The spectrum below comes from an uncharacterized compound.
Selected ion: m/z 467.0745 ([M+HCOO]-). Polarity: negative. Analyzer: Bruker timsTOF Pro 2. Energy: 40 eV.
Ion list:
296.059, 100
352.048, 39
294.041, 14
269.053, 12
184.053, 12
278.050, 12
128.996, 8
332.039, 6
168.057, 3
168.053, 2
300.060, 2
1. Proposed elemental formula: C19H14ClF3N4O2
2. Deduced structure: O=C1CN(C(=O)c2ccc3ncn(-c4ccc(Cl)cc4)c3c2)CN1CC(F)(F)F
